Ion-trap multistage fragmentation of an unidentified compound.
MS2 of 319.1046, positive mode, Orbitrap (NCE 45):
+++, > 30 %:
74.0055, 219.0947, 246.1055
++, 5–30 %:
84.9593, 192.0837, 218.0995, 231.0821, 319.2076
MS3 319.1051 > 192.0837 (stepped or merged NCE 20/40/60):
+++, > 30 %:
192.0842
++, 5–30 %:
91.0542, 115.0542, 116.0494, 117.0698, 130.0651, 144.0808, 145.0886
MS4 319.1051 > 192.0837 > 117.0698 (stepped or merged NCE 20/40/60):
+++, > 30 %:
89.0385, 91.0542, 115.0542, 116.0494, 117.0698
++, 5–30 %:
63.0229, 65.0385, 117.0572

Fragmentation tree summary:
C15H19N4S2+ -(C4H5N3S)-> C11H14NS+
{"adduct": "[M+H]+", "formula": "C15H18N4S2", "smiles": "CSc1nncc(-c2cc3c(c(SC)n2)CCCCC3)n1"}
